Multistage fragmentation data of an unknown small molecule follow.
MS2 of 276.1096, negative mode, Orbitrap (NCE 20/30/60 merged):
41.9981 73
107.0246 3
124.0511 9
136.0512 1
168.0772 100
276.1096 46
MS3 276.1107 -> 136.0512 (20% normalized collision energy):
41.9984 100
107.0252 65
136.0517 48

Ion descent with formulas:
C12H14N5O3- -(C6H8N2O2)-> C6H6N3O-
- Which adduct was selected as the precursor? [M-H]-
- Anyone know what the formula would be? C12H15N5O3
- Structure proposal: O=C(Cc1ccn[nH]1)N1CCC(c2n[nH]c(=O)o2)CC1
